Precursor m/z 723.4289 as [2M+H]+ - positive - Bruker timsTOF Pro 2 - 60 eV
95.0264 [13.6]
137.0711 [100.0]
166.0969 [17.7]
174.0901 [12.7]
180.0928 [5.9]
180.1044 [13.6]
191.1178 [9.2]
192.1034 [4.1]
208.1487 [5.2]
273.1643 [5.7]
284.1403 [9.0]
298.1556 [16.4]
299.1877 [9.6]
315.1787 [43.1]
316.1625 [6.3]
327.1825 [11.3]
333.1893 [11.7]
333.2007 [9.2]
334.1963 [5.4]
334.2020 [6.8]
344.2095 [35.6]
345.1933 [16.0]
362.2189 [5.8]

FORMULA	C18H27N5O3
SMILES	CC(C)n1cc(C(=O)NCC23CC(C(N)=O)(C2)C2(CCNCC2)O3)cn1
